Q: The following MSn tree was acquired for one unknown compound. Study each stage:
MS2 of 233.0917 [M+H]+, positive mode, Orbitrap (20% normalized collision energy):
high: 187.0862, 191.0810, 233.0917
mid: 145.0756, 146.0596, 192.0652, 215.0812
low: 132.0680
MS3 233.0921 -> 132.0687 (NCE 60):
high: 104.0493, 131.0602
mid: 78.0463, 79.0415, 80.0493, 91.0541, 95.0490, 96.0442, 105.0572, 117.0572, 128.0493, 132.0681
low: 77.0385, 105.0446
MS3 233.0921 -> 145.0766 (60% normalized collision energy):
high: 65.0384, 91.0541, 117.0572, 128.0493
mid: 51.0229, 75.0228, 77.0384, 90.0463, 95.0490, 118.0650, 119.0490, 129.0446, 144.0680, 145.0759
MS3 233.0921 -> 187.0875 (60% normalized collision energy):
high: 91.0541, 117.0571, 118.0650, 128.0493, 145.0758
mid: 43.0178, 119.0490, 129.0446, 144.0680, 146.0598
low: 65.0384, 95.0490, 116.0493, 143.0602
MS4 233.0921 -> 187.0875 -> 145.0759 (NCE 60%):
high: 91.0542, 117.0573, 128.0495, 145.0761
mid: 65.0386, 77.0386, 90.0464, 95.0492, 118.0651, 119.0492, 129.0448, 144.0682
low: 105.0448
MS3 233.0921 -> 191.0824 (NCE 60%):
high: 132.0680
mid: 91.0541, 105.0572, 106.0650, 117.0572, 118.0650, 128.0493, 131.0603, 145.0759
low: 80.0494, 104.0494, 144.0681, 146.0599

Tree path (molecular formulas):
C12H13N2O3+ -(C4H5O3)-> C8H8N2+
C12H13N2O3+ -(C3H4O3)-> C9H9N2+
C12H13N2O3+ -(CH2O2)-> C11H11N2O+ -(C2H2O)-> C9H9N2+
C12H13N2O3+ -(C2H2O)-> C10H11N2O2+
FORMULA	C12H12N2O3
SMILES	CC(=O)Nc1cccc2c1ccn2CC(=O)O
